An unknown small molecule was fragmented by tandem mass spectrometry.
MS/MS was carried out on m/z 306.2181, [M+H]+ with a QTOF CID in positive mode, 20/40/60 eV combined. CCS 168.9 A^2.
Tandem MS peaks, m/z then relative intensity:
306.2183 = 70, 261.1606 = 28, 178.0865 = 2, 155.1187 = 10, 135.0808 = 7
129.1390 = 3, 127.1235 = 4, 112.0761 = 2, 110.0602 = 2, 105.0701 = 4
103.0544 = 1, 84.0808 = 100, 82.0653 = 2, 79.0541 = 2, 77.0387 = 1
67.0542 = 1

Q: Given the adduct [M+H]+, what is the neutral mass? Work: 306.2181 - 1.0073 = 305.2108 Da.
There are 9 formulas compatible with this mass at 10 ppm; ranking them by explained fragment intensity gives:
C17H27N3O2 +1.6 ppm, 100%
C10H27N9S -0.6 ppm, 83%
C10H24FN9O +6.7 ppm, 74%
Peak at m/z 155.1187: consistent with C8H15N2O+ from C17H27N3O2, impossible for C10H27N9S.
The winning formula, C17H27N3O2, shows a +1.6 ppm deviation and RDBE 6.
Major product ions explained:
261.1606 C15H21N2O2+, loss of dimethylamine or ethylamine (C2H7N)
155.1187 C8H15N2O+, loss of C9H13NO
135.0808 C9H11O+, loss of C8H17N3O
127.1235 C7H15N2+, loss of C10H13NO2
105.0701 C8H9+, loss of C9H19N3O2
84.0808 C5H10N+, loss of C12H18N2O2; tetrahydropyridinium (piperidine type)
Product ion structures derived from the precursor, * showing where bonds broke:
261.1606 *C1CCCN(C(=O)NCCc2ccccc2OC)C1
155.1187 *C(=O)N1CCCC(N(C)C)C1
135.0808 *CCc1ccccc1OC
127.1235 *N1CCCC(N(C)C)C1
Result: 3-(dimethylamino)-N-[2-(2-methoxyphenyl)ethyl]piperidine-1-carboxamide | C17H27N3O2 | COc1ccccc1CCNC(=O)N1CCCC(N(C)C)C1
Caveat: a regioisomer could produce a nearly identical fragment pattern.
